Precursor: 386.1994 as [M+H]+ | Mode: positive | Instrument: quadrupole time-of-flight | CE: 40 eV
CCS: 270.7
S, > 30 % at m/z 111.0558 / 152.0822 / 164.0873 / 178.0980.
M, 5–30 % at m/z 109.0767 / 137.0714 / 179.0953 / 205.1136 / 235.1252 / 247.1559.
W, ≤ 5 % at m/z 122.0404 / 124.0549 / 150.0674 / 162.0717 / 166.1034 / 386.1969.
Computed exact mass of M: 385.1914. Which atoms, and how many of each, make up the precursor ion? C20H25FN5O2+. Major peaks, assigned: 178.0980 C9H12N3O+; 164.0873 C10H11FN+; 152.0822 C7H10N3O+. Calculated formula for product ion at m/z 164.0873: C10H11FN+. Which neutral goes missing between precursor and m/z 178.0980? C11H13FN2O. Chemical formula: C20H24FN5O2. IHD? 11. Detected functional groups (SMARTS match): lactam, methoxy, tertiary amine, aniline nitrogen, benzene ring, piperazine, pyrimidine. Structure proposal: COc1cc(N2CCN(C3CCCN(c4ccccc4F)C3=O)CC2)ncn1. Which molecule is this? 1-(2-fluorophenyl)-3-[4-(6-methoxypyrimidin-4-yl)piperazin-1-yl]piperidin-2-one.
